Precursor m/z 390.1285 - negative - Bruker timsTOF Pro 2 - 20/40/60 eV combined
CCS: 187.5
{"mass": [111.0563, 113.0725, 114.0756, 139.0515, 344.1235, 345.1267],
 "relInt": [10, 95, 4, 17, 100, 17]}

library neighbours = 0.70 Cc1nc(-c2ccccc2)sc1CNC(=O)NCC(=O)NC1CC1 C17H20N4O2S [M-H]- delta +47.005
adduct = [M+HCOO]-
formula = C15H18F3N3O3
fragments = 344.1235 C15H17F3N3O3-; 139.0515 C6H7N2O2-; 113.0725 C5H9N2O-
smiles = c1(CNC(=O)NCC(=O)NC2CC2)ccc(OC)cc1C(F)(F)F
